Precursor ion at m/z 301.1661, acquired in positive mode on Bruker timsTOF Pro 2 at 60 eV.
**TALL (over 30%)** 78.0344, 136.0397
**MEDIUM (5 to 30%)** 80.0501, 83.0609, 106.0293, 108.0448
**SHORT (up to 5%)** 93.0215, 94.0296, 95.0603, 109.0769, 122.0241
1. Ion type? [M+H]+
2. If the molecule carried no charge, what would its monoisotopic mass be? 300.1586
3. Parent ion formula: C16H21N4O2+
4. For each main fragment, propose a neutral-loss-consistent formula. 136.0397 C7H6NO2+; 108.0448 C6H6NO+; 106.0293 C6H4NO+; 80.0501 C5H6N+; 78.0344 C5H4N+
5. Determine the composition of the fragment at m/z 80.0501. C5H6N+
6. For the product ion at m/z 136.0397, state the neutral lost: C9H15N3
7. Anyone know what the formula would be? C16H20N4O2
8. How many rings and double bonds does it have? 9
9. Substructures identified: amide; methoxy; pyridine; piperidine; pyrazole
10. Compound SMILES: COc1ncccc1C(=O)N1CCCCC1c1ccnn1C
